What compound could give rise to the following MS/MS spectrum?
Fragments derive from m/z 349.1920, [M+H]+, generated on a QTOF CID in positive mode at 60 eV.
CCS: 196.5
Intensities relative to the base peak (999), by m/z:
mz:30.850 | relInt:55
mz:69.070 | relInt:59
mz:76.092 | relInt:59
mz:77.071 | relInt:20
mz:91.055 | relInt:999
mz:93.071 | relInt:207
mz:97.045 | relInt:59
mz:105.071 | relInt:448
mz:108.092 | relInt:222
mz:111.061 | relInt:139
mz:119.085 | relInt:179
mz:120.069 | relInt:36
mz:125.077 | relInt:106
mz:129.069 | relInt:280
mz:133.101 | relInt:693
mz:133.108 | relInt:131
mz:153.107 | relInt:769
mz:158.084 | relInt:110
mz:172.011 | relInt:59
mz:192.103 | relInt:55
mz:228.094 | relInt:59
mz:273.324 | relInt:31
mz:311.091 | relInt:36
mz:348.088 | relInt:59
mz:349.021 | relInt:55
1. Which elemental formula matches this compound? C19H25FN2O3
2. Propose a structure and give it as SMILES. O=C1CC(N(C(=O)CC23CC4CC(CC(F)(C4)C2)C3)C2CC2)C(=O)N1
